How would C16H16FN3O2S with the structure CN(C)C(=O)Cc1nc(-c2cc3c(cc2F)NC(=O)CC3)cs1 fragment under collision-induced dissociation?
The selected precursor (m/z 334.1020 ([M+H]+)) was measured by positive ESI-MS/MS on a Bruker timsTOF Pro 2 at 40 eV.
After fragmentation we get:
| m/z | rel. int. |
|---|---|
| 72.045 | 6 |
| 219.039 | 2 |
| 221.031 | 100 |
| 223.028 | 6 |
| 234.037 | 2 |
| 261.050 | 55 |
| 263.046 | 4 |
| 289.044 | 54 |
| 291.041 | 4 |
| 334.103 | 4 |
CCS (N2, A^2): 179.3
